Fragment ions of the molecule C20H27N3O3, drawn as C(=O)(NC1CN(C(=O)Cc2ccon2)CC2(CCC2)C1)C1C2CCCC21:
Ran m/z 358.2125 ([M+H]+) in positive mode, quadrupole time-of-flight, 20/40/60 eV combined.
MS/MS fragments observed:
BIG PEAKS (> 30 %): [79.0543 [C6H7+] / 81.0699 [C6H9+] / 109.0651 [C7H9O+] / 358.2128 [C20H28N3O3+]]
MID-SIZE PEAKS (5–30 %): [77.0385 [C6H5+] / 124.1124 [C8H14N+] / 233.1291 [C13H17N2O2+] / 249.1966 [C15H25N2O+] / 250.1556 [C13H20N3O2+]]
SMALL PEAKS (≤ 5 %): [107.0860 [C8H11+] / 110.0238 [C5H4NO2+] / 154.1231 [C9H16NO+] / 197.1286 [C10H17N2O2+] / 276.1346 [C14H18N3O3+]]
